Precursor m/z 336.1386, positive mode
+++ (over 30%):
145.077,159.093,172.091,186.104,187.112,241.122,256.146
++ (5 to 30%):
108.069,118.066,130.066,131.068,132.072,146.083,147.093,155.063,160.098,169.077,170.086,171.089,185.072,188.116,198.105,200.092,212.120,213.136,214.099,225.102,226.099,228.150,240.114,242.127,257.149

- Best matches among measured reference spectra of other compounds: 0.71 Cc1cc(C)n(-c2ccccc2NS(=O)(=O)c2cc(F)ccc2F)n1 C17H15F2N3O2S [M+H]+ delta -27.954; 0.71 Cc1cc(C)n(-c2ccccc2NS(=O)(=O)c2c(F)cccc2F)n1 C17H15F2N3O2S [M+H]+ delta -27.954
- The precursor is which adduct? [M+H]+
- State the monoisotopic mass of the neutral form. 335.1304
- Formulas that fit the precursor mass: C12H24ClF2NO5 (+0.6 ppm), C24H17NO (+0.9 ppm), C16H21N3O3S (+2.9 ppm), C13H25N3O3S2 (-7.2 ppm); 58 CHNOPSFCl formulas within 10 ppm
- Molecular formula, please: C16H21N3O3S
- Canonical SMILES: Cc1cc(C)n(-c2cccc(NC(=O)C(C)(C)S(C)(=O)=O)c2)n1
- Which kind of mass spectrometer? Bruker timsTOF Pro 2
- Collision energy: 60 eV
- Collision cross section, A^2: 185.5
